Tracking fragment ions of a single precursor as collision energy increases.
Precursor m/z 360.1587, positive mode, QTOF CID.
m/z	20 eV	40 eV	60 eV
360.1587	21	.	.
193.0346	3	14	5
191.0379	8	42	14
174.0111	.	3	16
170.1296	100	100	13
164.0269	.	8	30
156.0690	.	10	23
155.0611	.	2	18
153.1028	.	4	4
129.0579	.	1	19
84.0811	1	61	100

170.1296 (C8H16N3O+) dominates at low energy and 84.0811 (C5H10N+) at high energy.
1. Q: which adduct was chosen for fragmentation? [M+H]+
2. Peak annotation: 191.0379 C10H8ClN2+; 174.0111 C10H5ClN+; 170.1296 C8H16N3O+; 156.0690 C10H8N2+; 155.0611 C10H7N2+; 84.0811 C5H10N+
3. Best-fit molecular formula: C18H22ClN5O
4. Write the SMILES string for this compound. O=C1NCCN1C1CCCN(Cc2c[nH]nc2-c2cccc(Cl)c2)C1
5. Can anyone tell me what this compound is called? 1-(1-{[3-(3-chlorophenyl)-1H-pyrazol-4-yl]methyl}piperidin-3-yl)imidazolidin-2-one
